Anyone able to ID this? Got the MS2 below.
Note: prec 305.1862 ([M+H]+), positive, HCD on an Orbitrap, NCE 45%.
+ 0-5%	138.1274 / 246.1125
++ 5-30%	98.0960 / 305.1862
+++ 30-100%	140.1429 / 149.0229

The [M+H]+ assignment implies a neutral mass of 305.1862 - 1.0073 = 304.1789 Da.
5 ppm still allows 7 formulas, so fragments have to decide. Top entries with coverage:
C17H24N2O3 +0.8 ppm, 100%
C15H26F2N2S +1.5 ppm, 98%
C10H24N8OS -1.5 ppm, 32%
C14H25FN2O4 -3.0 ppm, 32%
Tied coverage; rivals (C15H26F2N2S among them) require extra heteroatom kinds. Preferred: C17H24N2O3, +0.8 ppm, RDBE 7.
Annotated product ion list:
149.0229 C8H5O3+, loss of C9H20N2
140.1429 C9H18N+, loss of C8H7NO3
98.0960 C6H12N+, loss of C11H13NO3
Cleavage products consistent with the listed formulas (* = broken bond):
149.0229 *C(=O)c1ccc2c(c1)OCO2
140.1429 *CC1CCN(C(C)C)CC1
Compound: CC(C)N1CCC(CNC(=O)c2ccc3c(c2)OCO3)CC1; Formula: C17H24N2O3
